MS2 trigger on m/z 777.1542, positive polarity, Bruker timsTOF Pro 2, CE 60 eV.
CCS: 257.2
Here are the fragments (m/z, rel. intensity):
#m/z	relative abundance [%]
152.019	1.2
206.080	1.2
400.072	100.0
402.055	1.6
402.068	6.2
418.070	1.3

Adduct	[2M+Na]+
Formula	C19H17ClFNO4
Smiles	C1(c2ccc(F)c(Cl)c2)CN(C(=O)c2cccc3c2OCCO3)CCO1
